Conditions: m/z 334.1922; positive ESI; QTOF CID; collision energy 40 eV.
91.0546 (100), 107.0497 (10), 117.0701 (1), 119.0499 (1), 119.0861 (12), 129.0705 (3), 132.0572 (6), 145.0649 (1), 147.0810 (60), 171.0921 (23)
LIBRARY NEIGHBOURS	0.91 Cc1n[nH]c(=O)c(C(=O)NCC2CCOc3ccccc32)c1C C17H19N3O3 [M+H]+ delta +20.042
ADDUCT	[M+H]+
FORMULA	C21H23N3O
DIAGNOSTIC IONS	91.0546 = benzyl/tropylium
RDBE	12
SMILES	c1ccc(Cn2ccnc2CNC2CCCOc3ccccc32)cc1
